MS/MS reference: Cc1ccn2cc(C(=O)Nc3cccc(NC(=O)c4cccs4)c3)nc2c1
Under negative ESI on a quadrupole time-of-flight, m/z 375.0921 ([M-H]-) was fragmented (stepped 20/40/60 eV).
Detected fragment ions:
291.0897|100 [C16H11N4O2-] 375.0927|96 [C20H15N4O2S-] 82.9962|19 [C4H3S-] 131.0621|14 [C8H7N2-] 159.0201|6 [C8H3N2O2-] 243.0241|2
CCS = 198.6
